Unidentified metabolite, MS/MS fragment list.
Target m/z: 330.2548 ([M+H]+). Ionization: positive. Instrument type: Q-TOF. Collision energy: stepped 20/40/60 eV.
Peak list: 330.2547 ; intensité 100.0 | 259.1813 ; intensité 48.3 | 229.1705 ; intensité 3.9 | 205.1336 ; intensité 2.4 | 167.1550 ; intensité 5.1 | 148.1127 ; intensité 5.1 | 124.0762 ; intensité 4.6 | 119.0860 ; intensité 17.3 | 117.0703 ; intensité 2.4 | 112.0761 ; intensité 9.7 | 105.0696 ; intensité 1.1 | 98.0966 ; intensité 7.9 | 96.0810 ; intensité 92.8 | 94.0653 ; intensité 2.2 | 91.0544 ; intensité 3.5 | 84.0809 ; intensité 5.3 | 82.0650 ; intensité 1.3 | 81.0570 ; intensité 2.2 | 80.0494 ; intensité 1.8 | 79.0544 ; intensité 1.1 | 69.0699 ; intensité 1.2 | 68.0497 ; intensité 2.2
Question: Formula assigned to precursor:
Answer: C20H32N3O+
Question: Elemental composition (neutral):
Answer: C20H31N3O
Question: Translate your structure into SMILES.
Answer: Cc1ccccc1CCNC(=O)CN1CCCC1CN1CCCC1
Question: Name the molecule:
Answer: N-[2-(2-methylphenyl)ethyl]-2-{2-[(pyrrolidin-1-yl)methyl]pyrrolidin-1-yl}acetamide
